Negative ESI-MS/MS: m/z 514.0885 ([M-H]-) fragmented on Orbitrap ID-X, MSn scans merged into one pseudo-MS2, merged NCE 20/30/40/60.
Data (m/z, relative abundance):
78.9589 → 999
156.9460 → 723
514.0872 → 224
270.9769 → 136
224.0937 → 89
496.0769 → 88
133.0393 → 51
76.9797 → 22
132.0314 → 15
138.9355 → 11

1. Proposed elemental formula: C18H23N5O9P2
2. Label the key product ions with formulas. 496.0769 C18H20N5O8P2-; 224.0937 C12H10N5-; 156.9460 CH3O5P2-; 133.0393 C5H3N5-; 78.9589 O3P-
3. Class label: Purine ribonucleotides
4. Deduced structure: P(=O)(O)(CP(=O)(O)O)OCC1OC(n2cnc3c(NCc4ccccc4)ncnc32)C(O)C1O
